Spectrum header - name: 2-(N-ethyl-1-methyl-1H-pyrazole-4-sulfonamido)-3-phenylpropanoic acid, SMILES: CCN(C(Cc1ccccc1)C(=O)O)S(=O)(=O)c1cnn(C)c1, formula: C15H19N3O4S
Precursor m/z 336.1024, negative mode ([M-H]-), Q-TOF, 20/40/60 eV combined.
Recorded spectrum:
336.1031 36 C15H18N3O4S-
188.0501 27 C6H10N3O2S-
147.0453 13 C9H7O2-
145.0076 100 C4H5N2O2S-
103.0555 3 C8H7-
81.0466 44 C4H5N2-
CCS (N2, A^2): 176.1
